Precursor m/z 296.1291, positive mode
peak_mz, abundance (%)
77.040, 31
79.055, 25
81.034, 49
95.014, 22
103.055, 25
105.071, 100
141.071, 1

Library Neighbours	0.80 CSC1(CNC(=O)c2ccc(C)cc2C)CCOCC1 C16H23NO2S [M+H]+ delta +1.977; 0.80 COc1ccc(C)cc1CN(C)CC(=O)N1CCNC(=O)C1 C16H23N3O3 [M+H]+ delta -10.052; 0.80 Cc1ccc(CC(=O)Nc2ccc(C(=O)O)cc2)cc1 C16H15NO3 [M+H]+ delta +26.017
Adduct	[M+H]+
Formula	C18H17NO3
Fragments	105.071 C8H9+; 81.034 C5H5O+; 77.040 C6H5+
Diagnostic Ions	77.040 = phenyl
Rdbe	11
Smiles	Cc1ccc(CN(Cc2ccco2)C(=O)c2ccco2)cc1
Instrument	Bruker timsTOF Pro 2
Collision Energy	60 eV
